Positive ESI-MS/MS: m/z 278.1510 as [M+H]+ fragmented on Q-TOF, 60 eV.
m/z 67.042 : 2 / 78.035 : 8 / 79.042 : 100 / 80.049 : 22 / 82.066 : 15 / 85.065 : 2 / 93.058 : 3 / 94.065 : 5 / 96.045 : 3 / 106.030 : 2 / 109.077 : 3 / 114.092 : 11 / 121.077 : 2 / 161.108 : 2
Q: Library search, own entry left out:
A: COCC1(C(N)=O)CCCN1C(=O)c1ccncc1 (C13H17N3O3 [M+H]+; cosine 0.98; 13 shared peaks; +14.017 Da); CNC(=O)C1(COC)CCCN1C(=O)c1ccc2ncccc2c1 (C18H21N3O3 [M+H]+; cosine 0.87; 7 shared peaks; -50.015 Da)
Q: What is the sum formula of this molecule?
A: C14H19N3O3
Q: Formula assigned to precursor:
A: C14H20N3O3+
Q: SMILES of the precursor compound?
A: CNC(=O)C1(COC)CCCN1C(=O)c1ccncc1
